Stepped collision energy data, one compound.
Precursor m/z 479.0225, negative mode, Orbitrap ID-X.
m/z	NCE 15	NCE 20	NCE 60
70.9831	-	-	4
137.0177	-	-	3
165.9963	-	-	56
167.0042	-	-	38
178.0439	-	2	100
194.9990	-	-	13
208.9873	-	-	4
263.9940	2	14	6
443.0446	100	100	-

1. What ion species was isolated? [M+Cl]-
2. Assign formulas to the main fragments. 443.0446 C17H14F3N4O3S2-, 165.9963 C7H4NO2S-
3. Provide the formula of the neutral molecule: C17H15F3N4O3S2
4. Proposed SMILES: Cc1nnc2sc(C(=O)NCc3ccc(S(=O)(=O)C(F)(F)F)cc3)c(N)c2c1C
